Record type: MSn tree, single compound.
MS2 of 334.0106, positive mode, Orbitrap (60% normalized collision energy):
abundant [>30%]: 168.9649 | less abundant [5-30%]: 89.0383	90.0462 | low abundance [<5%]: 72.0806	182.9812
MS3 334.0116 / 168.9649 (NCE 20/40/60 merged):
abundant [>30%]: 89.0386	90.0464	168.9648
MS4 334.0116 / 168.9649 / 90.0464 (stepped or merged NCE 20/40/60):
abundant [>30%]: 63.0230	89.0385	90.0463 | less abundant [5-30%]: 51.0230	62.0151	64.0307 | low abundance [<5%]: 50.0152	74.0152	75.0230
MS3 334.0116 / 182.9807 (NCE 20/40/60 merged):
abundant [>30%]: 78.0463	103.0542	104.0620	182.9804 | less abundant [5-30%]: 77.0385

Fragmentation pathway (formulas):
C12H17BrNO3S+, minus C5H11NO3S gives C7H6Br+, minus Br gives C7H6+
1. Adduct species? [M+H]+
2. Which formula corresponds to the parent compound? C12H16BrNO3S
3. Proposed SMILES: c1cc(CS(=O)(=O)CC(=O)N(C)CC)ccc1Br
